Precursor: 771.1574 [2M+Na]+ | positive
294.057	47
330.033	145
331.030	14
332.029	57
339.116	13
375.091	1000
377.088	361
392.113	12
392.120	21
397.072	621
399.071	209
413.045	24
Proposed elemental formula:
C19H16ClFN2O3
Parent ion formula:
C38H32Cl2F2N4NaO6+
Enter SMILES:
Cc1c(C(=O)Nc2cc(C(=O)N(C)C)ccc2Cl)oc2c(F)cccc12
Instrument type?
Bruker timsTOF Pro 2
Which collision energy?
20/40/60 eV combined
Collision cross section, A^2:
262.2
